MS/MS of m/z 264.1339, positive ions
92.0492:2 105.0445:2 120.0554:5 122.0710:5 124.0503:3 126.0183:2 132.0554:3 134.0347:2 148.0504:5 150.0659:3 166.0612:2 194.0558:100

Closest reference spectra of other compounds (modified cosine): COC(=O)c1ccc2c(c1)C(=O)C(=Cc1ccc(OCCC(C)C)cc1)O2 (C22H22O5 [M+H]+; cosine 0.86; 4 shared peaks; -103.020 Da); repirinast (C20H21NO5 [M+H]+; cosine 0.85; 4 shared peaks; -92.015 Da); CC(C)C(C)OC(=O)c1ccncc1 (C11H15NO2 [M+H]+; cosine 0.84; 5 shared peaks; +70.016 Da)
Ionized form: [M+H]+
Molecular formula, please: C13H17N3O3
Key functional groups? ester; pyridine; pyrazole
Structure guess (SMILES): CCOC(=O)c1cc(=O)[nH]c2c1c(C)nn2C(C)C
Instrument: Orbitrap ID-X
Which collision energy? 60% (normalized)
